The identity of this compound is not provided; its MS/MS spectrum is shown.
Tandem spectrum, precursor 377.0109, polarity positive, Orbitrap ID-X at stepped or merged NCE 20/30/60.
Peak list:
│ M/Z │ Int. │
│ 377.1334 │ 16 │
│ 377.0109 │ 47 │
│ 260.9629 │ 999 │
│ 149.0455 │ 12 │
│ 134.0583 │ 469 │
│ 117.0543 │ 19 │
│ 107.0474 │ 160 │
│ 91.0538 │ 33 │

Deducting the [M+H]+ adduct from the precursor gives 377.0109 - 1.0073 = 376.0036 Da.
The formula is C11H13IN4O3 (+1.0 ppm, RDBE 7).
Product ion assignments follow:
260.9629 C6H6IN4+, loss of C5H8O3
134.0583 C6H6N4+, loss of C5H8IO3
Answer: C11H13IN4O3, Nc1ncnc2c1c(I)cn2C1CC(O)C(CO)O1
